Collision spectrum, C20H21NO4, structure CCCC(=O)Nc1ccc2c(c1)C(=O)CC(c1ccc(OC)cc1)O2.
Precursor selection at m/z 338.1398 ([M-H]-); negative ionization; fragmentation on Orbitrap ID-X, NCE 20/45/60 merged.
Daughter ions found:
over 30%: 338.140 [C20H20NO4-]; 119.049 [C8H7O-]
5 to 30%: 323.116 [C19H17NO4-]; 322.108 [C19H16NO4-]; 280.061 [C16H10NO4-]; 253.073 [C15H11NO3-]; 252.066 [C15H10NO3-]; 236.071 [C15H10NO2-]; 230.081 [C13H12NO3-]
up to 5%: 294.113 [C18H16NO3-]; 176.071 [C10H10NO2-]; 160.040 [C9H6NO2-]; 134.024 [C7H4NO2-]; 117.034 [C8H5O-]; 93.034 [C6H5O-]
